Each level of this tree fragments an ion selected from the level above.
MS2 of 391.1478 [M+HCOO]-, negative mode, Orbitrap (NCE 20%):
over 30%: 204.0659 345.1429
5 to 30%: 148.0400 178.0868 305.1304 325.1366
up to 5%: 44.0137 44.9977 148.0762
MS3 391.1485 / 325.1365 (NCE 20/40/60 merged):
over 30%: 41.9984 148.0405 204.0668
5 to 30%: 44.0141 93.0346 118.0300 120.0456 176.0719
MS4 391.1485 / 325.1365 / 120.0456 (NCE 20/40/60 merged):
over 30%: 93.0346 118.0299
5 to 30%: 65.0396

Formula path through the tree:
C17H22F3N2O5-, minus CH3FO2 gives C16H19F2N2O3-, minus C9H13F2NO2 gives C7H6NO-
Formula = C16H21F3N2O3
Smiles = CC(C)C(NC(=O)NC1c2ccccc2OCC1CO)C(F)(F)F
